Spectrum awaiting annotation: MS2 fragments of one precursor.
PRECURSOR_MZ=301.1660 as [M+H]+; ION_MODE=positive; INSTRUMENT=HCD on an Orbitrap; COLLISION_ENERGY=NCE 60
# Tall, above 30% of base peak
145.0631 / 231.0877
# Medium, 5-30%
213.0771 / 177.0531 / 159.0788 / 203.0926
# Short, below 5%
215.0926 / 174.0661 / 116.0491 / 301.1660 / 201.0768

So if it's [M+H]+, the molecule itself is 301.1660 - 1.0073 = 300.1587 Da.
13 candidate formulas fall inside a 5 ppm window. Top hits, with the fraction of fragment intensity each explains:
C16H20N4O2 +0.3 ppm, 100%
C9H20N10S -2.0 ppm, 84%
C11H20F4N4O +4.7 ppm, 51%
With C16H20N4O2, the peak at m/z 213.0771 becomes C11H9N4O+; with C9H20N10S it stays unassigned.
Best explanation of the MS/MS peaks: C16H20N4O2 (+0.3 ppm, RDBE 9).
Fragment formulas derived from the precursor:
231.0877 C11H11N4O2+, loss of C5H10
215.0926 C11H11N4O+, loss of C5H10O
213.0771 C11H9N4O+, loss of C5H12O
203.0926 C10H11N4O+, loss of C6H10O
174.0661 C9H8N3O+, loss of C7H13NO
145.0631 C8H7N3+, loss of C8H14NO2
116.0491 C8H6N+, loss of C8H15N3O2
Parts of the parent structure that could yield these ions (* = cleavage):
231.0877 *OCCN(*)C(=O)c1ccc(-n2cnnc2)cc1
215.0926 *CCN(*)C(=O)c1ccc(-n2cnnc2)cc1
213.0771 *CCN(*)C(=O)c1ccc(-n2cnnc2)cc1
203.0926 *CN(*)C(=O)c1ccc(-n2cnnc2)cc1
The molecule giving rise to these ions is CCC1(C)COCCN1C(=O)c1ccc(-n2cnnc2)cc1 (C16H20N4O2).
